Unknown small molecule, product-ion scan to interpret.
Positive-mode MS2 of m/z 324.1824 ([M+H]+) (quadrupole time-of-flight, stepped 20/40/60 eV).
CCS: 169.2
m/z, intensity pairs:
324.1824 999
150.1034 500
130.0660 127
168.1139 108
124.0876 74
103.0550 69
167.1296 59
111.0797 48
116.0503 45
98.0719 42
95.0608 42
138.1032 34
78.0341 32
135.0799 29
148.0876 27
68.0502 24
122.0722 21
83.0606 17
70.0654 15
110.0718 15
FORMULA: C18H21N5O
NAME: 3-(4-cyanophenyl)-N-{3-ethyl-5H,6H,7H,8H-[1,2,4]triazolo[4,3-a]pyridin-6-yl}propanamide
SMILES: CCc1nnc2n1CC(NC(=O)CCc1ccc(C#N)cc1)CC2
